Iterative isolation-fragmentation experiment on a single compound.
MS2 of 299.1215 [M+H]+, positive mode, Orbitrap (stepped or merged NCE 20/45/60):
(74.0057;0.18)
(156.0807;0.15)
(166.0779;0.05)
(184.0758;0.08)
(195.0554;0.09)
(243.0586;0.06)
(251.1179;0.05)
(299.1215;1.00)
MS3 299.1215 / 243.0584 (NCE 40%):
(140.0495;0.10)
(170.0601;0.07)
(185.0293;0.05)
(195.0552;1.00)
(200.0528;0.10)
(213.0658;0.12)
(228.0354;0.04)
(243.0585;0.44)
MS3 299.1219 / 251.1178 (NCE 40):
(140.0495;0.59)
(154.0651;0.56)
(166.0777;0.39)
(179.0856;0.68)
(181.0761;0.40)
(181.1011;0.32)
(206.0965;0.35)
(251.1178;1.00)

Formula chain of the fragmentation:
C17H19N2OS+, minus C4H8 gives C13H11N2OS+
C17H19N2OS+, minus CH4S gives C16H15N2O+
Formula	C17H18N2OS
Smiles	CSc1nc(=O)c2c([nH]1)-c1ccccc1CC21CCCC1
